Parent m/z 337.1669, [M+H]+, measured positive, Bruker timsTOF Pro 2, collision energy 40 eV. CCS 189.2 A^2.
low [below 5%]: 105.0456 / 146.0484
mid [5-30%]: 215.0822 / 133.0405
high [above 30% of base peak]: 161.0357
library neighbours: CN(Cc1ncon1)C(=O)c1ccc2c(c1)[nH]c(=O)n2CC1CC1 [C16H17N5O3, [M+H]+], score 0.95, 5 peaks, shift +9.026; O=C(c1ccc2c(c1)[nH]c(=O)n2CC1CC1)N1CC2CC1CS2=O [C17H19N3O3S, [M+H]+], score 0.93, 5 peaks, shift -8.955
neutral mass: 336.1586
candidate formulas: C18H25ClN2O2 (-2.5 ppm), C19H20N4O2 (+3.0 ppm), C15H25FO7 (+3.5 ppm); 41 CHNOPSFCl formulas within 10 ppm
formula: C19H20N4O2
rdbe: 12
smiles: Cc1cccc(CNC(=O)c2ccc3c(c2)[nH]c(=O)n3CC2CC2)n1
